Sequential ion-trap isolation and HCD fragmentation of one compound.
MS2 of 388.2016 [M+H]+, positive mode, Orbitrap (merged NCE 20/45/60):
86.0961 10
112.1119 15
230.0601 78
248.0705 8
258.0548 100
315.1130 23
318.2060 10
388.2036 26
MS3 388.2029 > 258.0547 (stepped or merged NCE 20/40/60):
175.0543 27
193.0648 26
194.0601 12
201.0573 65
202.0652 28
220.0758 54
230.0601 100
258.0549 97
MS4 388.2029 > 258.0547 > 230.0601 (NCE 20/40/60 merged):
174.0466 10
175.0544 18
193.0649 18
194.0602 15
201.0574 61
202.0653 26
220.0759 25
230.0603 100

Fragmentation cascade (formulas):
C24H26N3O2+ -(C7H18N2)-> C17H8NO2+ -(CO)-> C16H8NO+
Q: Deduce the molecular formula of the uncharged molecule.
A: C24H25N3O2
Q: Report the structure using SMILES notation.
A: N(CCCN(CC)CC)C(=O)c1cnc2c3c(cccc13)-c1ccccc1C2=O
